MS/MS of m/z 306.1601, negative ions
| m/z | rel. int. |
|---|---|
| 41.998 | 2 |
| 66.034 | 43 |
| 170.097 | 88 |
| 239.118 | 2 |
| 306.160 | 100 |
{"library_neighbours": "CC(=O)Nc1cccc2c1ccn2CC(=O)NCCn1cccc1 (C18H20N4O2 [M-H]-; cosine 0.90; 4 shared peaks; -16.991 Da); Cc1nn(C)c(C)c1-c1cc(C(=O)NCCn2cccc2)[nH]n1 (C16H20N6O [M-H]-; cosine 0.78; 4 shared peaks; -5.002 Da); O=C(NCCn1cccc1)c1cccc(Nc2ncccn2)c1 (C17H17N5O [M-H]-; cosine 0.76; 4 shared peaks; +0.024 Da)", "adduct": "[M-H]-", "formula": "C19H21N3O", "smiles": "CC(C)c1cc(C(=O)NCCn2cccc2)c2ccccc2n1", "instrument": "Orbitrap ID-X", "collision_energy": "stepped or merged NCE 20/30/45/60"}
